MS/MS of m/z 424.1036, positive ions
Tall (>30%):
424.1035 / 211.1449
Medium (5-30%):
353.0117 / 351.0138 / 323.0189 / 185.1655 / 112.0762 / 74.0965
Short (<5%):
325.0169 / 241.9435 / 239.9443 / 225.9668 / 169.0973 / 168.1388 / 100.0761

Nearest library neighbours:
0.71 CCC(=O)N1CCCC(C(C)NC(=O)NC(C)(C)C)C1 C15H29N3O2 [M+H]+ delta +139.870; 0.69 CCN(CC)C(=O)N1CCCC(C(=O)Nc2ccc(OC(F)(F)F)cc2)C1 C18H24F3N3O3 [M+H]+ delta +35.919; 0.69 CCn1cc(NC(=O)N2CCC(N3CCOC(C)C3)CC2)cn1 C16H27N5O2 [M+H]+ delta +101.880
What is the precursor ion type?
[M+H]+
Anyone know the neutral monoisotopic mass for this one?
423.0958
Give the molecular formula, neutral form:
C19H23BrFN3O2
Report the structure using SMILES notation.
CC(C)N(C)C(=O)C1CCN(C(=O)c2cc3c(F)cc(Br)cc3[nH]2)CC1
Instrument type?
Bruker timsTOF Pro 2
Collision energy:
20 eV
Collision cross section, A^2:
194.8
